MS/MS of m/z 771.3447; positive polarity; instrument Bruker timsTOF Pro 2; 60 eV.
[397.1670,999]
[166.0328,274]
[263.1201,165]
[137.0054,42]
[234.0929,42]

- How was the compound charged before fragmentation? [2M+Na]+
- Give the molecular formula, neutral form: C19H26N4O2S
- Which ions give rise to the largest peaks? 397.1670 C19H26N4NaO2S+; 166.0328 C8H8NOS+; 137.0054 C7H5OS+
- Translate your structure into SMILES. CC(C)c1nc(C2CCCCCN2C(=O)c2cc3c(s2)CCNC3)no1
